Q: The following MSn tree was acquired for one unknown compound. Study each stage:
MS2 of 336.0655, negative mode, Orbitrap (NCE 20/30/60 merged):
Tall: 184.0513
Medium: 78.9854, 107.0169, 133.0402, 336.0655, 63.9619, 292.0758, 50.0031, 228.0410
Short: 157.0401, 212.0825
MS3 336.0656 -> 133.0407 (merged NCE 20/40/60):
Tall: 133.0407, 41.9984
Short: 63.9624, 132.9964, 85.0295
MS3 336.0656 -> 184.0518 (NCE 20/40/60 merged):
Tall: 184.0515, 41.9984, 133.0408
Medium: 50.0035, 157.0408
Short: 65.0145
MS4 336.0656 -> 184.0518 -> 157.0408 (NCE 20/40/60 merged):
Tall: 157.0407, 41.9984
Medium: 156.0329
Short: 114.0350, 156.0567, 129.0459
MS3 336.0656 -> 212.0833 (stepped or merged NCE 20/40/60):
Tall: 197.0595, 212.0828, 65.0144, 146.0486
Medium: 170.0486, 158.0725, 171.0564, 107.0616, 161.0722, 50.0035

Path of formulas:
C14H14N3O5S- -(C4H8O4S)-> C10H6N3O- -(CHN)-> C9H5N2O-
C14H14N3O5S- -(C2H4O4S)-> C12H10N3O-
Question: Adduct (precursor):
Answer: [M-H]-
Question: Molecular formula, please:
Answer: C14H15N3O5S
Question: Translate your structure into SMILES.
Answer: CC(C(=O)Nc1cccc(-n2ccc(C(=O)O)n2)c1)S(C)(=O)=O
Question: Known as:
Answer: 1-[3-(2-methanesulfonylpropanamido)phenyl]-1H-pyrazole-3-carboxylic acid
